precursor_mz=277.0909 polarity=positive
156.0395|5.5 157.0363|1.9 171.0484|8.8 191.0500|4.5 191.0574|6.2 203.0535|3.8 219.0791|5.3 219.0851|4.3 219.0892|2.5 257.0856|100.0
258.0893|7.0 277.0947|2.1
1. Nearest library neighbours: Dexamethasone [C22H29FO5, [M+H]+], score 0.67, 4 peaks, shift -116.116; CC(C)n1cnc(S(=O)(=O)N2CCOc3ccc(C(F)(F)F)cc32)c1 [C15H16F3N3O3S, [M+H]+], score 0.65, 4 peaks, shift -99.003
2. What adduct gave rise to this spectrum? [M+H]+
3. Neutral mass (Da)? 276.0834
4. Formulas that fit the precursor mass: C10H11F3N4O2 (+0.8 ppm), C9H18F2O5S (-2.5 ppm), C9H15F3O6 (+5.6 ppm), C11H20Cl2F2O (-8.3 ppm); 33 CHNOPSFCl formulas within 10 ppm
5. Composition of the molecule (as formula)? C10H11F3N4O2
6. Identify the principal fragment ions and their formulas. 257.0856 C10H11F2N4O2+, 219.0851 C8H10F3N4+, 203.0535 C7H6F3N4+, 191.0574 C8H7N4O2+
7. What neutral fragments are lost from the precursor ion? FH (hydrogen fluoride) to 257.0856
8. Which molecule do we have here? 5-(ethoxymethyl)-3-[1-methyl-3-(trifluoromethyl)-1H-pyrazol-4-yl]-1,2,4-oxadiazole
9. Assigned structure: CCOCc1nc(-c2cn(C)nc2C(F)(F)F)no1
10. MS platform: Bruker timsTOF Pro 2
11. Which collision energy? 20 eV
12. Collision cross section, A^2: 151.8
